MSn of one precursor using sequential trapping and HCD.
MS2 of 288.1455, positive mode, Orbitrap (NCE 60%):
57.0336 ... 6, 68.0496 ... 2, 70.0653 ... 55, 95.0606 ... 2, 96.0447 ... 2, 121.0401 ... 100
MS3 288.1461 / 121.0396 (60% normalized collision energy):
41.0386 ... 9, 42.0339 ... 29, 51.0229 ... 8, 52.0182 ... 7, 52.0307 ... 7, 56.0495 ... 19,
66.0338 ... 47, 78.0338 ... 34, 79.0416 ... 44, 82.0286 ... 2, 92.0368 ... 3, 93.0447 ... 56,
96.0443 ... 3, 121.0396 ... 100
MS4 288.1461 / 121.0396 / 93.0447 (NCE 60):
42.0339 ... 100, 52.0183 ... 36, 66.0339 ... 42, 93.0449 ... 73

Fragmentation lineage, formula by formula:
C14H18N5O2+, minus C8H13N3O gives C6H5N2O+, minus CO gives C5H5N2+
Adduct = [M+H]+
Formula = C14H17N5O2
Smiles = C(=O)(Nc1ccncc1)N1CCCC1c1noc(CC)n1
